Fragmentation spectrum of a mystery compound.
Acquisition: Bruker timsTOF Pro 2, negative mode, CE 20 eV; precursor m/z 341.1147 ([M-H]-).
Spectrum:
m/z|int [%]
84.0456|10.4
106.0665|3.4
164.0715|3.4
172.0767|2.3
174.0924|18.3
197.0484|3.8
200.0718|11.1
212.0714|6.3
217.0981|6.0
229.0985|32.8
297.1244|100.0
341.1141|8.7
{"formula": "C18H18N2O5", "rdbe": "11", "smiles": "CN(C(=O)C1CC1)c1ccccc1C(=O)NCc1ccc(C(=O)O)o1"}
